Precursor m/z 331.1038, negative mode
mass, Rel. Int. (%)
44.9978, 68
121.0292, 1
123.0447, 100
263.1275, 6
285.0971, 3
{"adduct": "[M+HCOO]-", "candidate_formulas": "C9H15ClN8O (-0.5 ppm), C9H14F4N4O2 (+1.1 ppm), C13H18O7 (+1.2 ppm), C14H17ClF2N2 (+2.7 ppm), C8H19ClN4O5 (+4.2 ppm); 16 CHNOPSFCl formulas within 5 ppm", "formula": "C13H18O7", "precursor_ion": "C14H19O9-", "class": "Organooxygen compounds / Carbohydrates and carbohydrate conjugates", "np_class": "Shikimates and Phenylpropanoids; Phenolic acids (C6-C1); Simple phenolic acids", "name": "salicin", "smiles": "OCc1ccccc1OC1OC(CO)C(O)C(O)C1O", "reported_from": "Salix alba, Salix myrsinifolia and 38 more", "instrument": "Orbitrap ID-X", "collision_energy": "20% (normalized)"}
